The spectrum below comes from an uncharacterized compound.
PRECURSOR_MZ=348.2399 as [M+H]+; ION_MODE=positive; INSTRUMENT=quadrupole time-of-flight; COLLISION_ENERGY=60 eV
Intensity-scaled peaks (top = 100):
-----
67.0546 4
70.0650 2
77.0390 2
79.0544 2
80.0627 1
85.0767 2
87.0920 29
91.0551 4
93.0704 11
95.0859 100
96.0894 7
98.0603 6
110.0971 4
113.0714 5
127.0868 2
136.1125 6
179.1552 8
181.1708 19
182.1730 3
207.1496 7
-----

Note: [M+H]+ assumed; M = 348.2399 - 1.0073 = 347.2326 Da.
Neutral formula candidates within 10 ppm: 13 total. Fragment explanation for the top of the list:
C18H29N5O2 +1.4 ppm, 91%
C15H30FN5O3 -1.9 ppm, 92%
C16H34N3O3P -3.3 ppm, 90%
C15H33N5O2S -8.3 ppm, 88%
C16H28F3N5 +8.5 ppm, 86%
Rather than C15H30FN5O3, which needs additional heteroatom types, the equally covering C18H29N5O2 is selected (+1.4 ppm, RDBE 7).
Which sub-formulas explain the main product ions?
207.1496 C12H19N2O+, loss of C6H11N3O
181.1708 C11H21N2+, loss of C7H9N3O2
179.1552 C11H19N2+, loss of C7H11N3O2
136.1125 C9H14N+, loss of C9H16N4O2
113.0714 C5H9N2O+, loss of C13H21N3O
98.0603 C5H8NO+, loss of C13H22N4O
95.0859 C7H11+, loss of C11H19N5O2
93.0704 C7H9+, loss of C11H21N5O2
87.0920 C4H11N2+, loss of C14H19N3O2
Fragment-to-structure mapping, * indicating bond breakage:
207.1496 *C(=O)N1CCN(C2CC3CCC2C3)CC1
181.1708 *N1CCN(C2CC3CCC2C3)CC1
179.1552 *N1CCN(C2CC3CCC2C3)CC1
113.0714 *CCc1nc(C)no1
Verdict: Cc1noc(CCCNC(=O)N2CCN(C3CC4CCC3C4)CC2)n1 (formula C18H29N5O2).
